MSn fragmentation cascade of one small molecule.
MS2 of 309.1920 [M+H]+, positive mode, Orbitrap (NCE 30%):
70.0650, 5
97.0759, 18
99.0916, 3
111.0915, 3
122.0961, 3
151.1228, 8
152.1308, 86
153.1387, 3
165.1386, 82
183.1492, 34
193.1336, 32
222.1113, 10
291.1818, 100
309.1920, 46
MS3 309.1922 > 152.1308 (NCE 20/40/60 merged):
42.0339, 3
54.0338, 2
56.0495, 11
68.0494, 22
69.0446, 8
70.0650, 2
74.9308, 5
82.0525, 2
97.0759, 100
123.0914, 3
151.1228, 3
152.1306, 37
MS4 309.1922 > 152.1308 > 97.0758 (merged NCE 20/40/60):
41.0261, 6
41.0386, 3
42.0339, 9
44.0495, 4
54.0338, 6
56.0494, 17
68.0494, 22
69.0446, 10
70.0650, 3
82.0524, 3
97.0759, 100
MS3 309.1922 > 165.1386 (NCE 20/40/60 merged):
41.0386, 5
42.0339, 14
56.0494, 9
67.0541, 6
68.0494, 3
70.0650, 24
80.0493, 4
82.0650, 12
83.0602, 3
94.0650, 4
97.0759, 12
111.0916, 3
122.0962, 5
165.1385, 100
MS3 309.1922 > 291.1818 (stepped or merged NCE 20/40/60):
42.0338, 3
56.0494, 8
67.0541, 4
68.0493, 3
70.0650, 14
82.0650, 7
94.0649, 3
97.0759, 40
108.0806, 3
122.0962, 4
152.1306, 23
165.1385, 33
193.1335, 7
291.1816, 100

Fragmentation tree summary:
C15H25N4O3+ -(C6H9N2O3)-> C9H16N2+ -(C4H7)-> C5H9N2+
C15H25N4O3+ -(C5H8N2O3)-> C10H17N2+
C15H25N4O3+ -(H2O)-> C15H23N4O2+
formula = C15H24N4O3
smiles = OC(CN1CCN(CC(=O)Nc2cc(C)on2)CC1)C1CC1
